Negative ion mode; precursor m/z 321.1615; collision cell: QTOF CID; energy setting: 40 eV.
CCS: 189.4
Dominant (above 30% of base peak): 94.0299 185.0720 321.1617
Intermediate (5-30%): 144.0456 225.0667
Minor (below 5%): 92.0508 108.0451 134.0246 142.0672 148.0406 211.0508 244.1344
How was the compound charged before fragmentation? [M-H]-. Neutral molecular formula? C20H22N2O2. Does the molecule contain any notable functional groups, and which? amide, benzene ring, pyridine. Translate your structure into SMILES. O=C(CC1CCCC2CC12)Nc1cccc(Oc2ccncc2)c1. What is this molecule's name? 2-{bicyclo[4.1.0]heptan-2-yl}-N-[3-(pyridin-4-yloxy)phenyl]acetamide.
